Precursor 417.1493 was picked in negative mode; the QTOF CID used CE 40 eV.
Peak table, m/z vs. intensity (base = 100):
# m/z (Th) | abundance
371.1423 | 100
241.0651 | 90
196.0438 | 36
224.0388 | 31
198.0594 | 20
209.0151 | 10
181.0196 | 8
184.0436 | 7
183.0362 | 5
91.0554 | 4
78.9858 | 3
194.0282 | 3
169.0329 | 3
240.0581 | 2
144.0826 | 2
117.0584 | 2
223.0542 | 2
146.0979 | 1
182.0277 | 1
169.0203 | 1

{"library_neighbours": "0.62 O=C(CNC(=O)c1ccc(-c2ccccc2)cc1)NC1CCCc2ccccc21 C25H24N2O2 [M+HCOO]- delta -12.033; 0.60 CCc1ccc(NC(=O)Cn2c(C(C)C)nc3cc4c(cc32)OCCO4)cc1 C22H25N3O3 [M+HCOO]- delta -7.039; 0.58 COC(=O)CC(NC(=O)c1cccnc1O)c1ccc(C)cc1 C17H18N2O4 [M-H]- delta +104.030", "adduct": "[M+HCOO]-", "formula": "C20H24N2O3S", "precursor_ion": "C21H25N2O5S-", "smiles": "C1CCC(NC(=O)CNc2cc(S(C)(=O)=O)ccc2C)c2ccccc21"}
